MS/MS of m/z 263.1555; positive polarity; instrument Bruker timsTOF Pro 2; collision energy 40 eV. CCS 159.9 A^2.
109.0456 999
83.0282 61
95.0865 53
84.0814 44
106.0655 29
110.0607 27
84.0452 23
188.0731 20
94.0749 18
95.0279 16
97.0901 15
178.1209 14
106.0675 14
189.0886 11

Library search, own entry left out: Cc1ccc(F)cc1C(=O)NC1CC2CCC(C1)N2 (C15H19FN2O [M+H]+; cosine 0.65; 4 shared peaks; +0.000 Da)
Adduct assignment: [M+H-CH3OH]+
Q: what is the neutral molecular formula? C16H23FN2O2
Key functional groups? methoxy; urea; benzene ring; aryl fluoride
Tentative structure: COCCC1(CNC(=O)NCc2ccc(F)cc2)CCC1
